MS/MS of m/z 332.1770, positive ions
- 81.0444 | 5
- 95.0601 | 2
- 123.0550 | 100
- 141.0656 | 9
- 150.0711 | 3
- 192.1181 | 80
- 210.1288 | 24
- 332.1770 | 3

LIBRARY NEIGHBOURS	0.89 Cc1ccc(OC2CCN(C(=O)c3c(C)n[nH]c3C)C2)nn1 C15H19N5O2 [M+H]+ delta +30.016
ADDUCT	[M+H]+
CANDIDATE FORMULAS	C18H22FN3O2 (+0.4 ppm), C8H20F3N9O2 (+1.6 ppm), C11H22FN9S (-1.7 ppm), C16H27FNO3P (-4.6 ppm); 16 CHNOPSFCl formulas within 5 ppm
FORMULA	C18H22FN3O2
FRAGMENTS	210.1288 C12H17FNO+, 192.1181 C12H15FN+, 150.0711 C9H9FN+, 123.0550 C6H7N2O+, 81.0444 C4H5N2+
SMILES	O=C(CCc1cnc[nH]1)N1CCC(O)(Cc2ccccc2F)CC1
INSTRUMENT	Orbitrap ID-X
COLLISION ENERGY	NCE 30%
